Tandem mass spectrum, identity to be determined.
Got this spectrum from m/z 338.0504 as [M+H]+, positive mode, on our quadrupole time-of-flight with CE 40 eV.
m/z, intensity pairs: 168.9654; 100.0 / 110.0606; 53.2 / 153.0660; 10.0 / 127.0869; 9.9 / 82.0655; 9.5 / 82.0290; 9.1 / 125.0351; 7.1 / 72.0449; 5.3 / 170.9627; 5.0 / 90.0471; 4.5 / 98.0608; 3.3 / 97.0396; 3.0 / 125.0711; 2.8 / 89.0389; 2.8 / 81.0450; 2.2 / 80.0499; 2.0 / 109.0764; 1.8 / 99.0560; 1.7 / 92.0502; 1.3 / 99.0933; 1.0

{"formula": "C14H16BrN3O2", "smiles": "CCc1cc(CNC(=O)NCc2cccc(Br)c2)on1"}
